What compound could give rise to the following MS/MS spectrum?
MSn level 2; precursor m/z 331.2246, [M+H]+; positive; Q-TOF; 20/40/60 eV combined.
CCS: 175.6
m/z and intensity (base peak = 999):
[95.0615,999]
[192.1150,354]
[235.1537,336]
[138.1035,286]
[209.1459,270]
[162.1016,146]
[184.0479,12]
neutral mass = 330.2168
formula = C17H26N6O
smiles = CCN(Cc1cnn(C)c1)C(=O)C1CNCC1c1cnn(C)c1C
